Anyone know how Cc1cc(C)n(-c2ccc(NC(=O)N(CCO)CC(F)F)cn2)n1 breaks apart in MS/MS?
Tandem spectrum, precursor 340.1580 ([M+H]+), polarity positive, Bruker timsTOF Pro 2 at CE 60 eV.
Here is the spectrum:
91.0294 23 C5H3N2+
119.0245 87 C6H3N2O+
159.0451 20
171.0561 100
172.0629 99
173.0622 20
174.0671 62
215.0936 81
CCS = 181.8
